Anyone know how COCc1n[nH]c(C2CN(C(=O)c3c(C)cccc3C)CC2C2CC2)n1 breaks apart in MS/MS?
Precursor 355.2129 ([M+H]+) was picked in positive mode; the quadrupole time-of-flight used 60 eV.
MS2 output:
133.065 <29> [C9H9O+]
105.070 <100> [C8H9+]
103.055 <16> [C8H7+]
79.055 <17> [C6H7+]
77.039 <14> [C6H5+]
Collision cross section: 187.2
